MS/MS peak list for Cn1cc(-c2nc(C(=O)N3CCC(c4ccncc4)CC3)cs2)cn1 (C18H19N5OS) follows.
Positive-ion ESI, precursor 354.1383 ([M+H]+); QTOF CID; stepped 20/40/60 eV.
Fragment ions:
Intense | 120.0568 192.0237 [C8H6N3OS+] 354.1400 [C18H20N5OS+]
Moderate | 164.0285 [C7H6N3S+] 210.0341
Faint | 137.0174 [C6H5N2S+]
